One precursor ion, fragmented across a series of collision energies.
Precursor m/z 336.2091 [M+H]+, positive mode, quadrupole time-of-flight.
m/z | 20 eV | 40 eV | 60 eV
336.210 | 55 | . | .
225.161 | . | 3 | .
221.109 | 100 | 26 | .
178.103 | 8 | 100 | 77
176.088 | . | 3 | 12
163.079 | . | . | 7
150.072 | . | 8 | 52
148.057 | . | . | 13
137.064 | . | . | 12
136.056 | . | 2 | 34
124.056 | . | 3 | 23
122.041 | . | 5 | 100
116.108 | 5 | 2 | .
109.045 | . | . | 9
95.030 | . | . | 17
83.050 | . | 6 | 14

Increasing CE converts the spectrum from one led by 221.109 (C12H14FN2O+) to one led by 122.041 (C7H5FN+).
Major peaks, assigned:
221.109 C12H14FN2O+, 178.103 C11H13FN+, 176.088 C11H11FN+, 150.072 C9H9FN+, 148.057 C9H7FN+, 137.064 C8H8FN+, 136.056 C8H7FN+, 124.056 C7H7FN+
What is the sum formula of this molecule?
C18H26FN3O2
Structure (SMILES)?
CN(CC1CCOC1)C(=O)NC1CCCN(c2ccccc2F)C1
